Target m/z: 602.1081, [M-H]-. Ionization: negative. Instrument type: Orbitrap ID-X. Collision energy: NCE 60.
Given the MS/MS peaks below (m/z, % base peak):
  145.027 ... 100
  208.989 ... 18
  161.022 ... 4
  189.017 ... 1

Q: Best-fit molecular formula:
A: C27H23F6NO6S
Q: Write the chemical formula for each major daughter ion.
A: 208.989 C7H4F3O2S-; 161.022 C7H4F3O-; 145.027 C7H4F3-
Q: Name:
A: Cintirorgon
Q: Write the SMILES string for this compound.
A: CC(C)(CC1CN(S(=O)(=O)c2cccc(C(F)(F)F)c2)c2cc(-c3cc(F)cc(OC(F)F)c3)ccc2O1)C(=O)O
